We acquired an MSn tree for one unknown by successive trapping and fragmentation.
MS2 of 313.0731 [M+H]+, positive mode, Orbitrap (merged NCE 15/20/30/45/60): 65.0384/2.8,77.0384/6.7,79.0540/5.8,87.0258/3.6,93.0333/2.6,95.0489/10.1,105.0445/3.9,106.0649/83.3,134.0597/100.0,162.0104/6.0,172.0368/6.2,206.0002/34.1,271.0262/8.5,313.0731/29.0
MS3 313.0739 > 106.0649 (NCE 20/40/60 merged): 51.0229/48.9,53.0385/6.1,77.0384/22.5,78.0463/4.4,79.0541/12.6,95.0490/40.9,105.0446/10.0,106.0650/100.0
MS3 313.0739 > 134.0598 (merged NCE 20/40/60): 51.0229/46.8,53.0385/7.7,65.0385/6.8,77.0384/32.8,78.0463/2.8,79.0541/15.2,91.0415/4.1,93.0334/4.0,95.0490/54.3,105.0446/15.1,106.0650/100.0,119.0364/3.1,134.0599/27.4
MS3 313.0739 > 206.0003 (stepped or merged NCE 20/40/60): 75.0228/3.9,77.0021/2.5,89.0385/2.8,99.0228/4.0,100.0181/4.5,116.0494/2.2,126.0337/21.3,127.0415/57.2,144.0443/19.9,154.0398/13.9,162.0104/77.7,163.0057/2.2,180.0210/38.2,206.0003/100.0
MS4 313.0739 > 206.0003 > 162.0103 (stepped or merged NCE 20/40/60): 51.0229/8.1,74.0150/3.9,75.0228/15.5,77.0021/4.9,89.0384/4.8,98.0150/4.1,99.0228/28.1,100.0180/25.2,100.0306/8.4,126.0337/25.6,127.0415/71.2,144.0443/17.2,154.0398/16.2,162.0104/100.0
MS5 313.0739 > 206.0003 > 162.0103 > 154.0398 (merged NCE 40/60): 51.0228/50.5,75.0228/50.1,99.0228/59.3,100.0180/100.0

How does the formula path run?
C17H14ClN2O2+ -(C10H6ClNO2)-> C7H8N+
C17H14ClN2O2+ -(C9H6ClNO)-> C8H8NO+
C17H14ClN2O2+ -(C7H9N)-> C10H5ClNO2+ -(CO2)-> C9H5ClN+
- Formula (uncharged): C17H13ClN2O2
- Give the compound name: 5-chloro-8-quinolinyl methyl(phenyl)carbamate
- Which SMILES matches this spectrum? CN(C(=O)Oc1ccc(Cl)c2cccnc12)c1ccccc1
